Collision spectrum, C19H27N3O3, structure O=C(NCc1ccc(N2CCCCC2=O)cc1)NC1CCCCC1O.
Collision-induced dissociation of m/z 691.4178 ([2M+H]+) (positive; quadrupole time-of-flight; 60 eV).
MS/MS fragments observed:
+, ≤ 5 %: 205.134, 176.107
++, 5–30 %: 116.107, 98.097, 231.112
+++, > 30 %: 188.108
